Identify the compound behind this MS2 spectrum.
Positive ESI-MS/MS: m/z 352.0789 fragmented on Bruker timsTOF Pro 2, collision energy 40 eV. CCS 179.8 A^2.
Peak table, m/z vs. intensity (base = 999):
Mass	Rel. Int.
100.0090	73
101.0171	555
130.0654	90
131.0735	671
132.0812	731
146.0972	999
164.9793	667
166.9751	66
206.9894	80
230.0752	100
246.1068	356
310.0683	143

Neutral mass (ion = [M+H]+): 352.0789 - 1.0073 = 351.0716 Da.
The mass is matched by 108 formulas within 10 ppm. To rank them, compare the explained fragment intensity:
C15H17N3O3S2 +1.4 ppm, 100%
C10H12F3N7O2S -2.6 ppm, 100%
C8H14F4N5O4P -0.9 ppm, 99%
C15H15ClFN5S -1.3 ppm, 99%
Coverage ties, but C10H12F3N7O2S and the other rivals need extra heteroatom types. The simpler C15H17N3O3S2 is right (+1.4 ppm; RDBE 9).
Product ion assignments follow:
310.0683 C13H16N3O2S2+, loss of ketene (C2H2O)
164.9793 C3H5N2O2S2+, loss of C12H13NO
146.0972 C10H12N+, loss of C5H6N2O3S2
132.0812 C9H10N+, loss of C6H8N2O3S2
131.0735 C9H9N+, loss of C6H9N2O3S2
130.0654 C9H8N+, loss of C6H10N2O3S2
101.0171 C3H5N2S+, loss of C12H13NO3S
Formula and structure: C15H17N3O3S2; CC(=O)Nc1ncc(S(=O)(=O)N2c3ccccc3CC2(C)C)s1
